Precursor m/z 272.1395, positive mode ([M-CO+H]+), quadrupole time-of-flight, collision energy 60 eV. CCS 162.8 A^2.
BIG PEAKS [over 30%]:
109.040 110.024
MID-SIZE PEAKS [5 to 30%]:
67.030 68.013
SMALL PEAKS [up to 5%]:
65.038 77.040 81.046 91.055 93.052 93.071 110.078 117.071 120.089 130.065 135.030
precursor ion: C15H18N3O2+
fragments: 110.024 C5H4NO2+, 109.040 C5H5N2O+, 67.030 C3H3N2+
diagnostic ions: 91.055 = benzyl/tropylium
formula: C16H17N3O3
groups: amide, lactam, benzene ring, piperazine
smiles: Cc1ccccc1C1C(=O)NCCN1C(=O)c1ncoc1C
